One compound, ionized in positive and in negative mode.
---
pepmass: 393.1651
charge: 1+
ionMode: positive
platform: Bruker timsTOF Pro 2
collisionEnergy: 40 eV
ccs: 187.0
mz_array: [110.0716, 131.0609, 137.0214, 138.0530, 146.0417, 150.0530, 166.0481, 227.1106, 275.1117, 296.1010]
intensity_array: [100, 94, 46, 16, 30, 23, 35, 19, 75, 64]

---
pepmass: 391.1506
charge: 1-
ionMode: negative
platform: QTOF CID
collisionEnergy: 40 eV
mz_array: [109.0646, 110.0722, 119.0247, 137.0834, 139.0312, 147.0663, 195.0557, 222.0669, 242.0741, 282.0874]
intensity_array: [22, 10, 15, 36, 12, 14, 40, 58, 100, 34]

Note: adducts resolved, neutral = 392.1578 from 393.1651 as [M+H]+, 392.1579 from 391.1506 as [M-H]-.
What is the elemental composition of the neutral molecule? C18H19F3N6O
Peak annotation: from the [M+H]+ precursor, 296.1010 C14H13F3N3O+, 227.1106 C10H13F2N4+, 150.0530 C6H7F3N+, 131.0609 C8H7N2+, 110.0716 C5H8N3+
Structure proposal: CCc1nc(CN2CCC(c3nc(-c4ccccc4)no3)(C(F)(F)F)C2)n[nH]1
